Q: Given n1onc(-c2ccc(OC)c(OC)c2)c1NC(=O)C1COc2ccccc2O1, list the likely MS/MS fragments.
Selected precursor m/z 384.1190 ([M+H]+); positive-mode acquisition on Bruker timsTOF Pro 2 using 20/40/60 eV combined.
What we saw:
idx	m/e	RA %	ion
1	165.055	100	C9H9O3+
2	163.063	30	C9H9NO2+
3	354.122	30
4	246.100	28
5	135.044	26	C8H7O2+
6	231.077	13
7	192.066	13
8	222.088	12	C10H12N3O3+
9	245.092	10
10	384.119	10	C19H18N3O6+
11	148.040	8	C8H6NO2+
12	137.059	8	C8H9O2+
13	77.038	8	C6H5+
14	203.081	6
15	92.050	5
16	107.049	5	C7H7O+
17	120.045	4	C7H6NO+
18	205.061	4	C10H9N2O3+
19	204.078	4	C10H10N3O2+
20	177.066	4	C9H9N2O2+
CCS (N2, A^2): 182.7
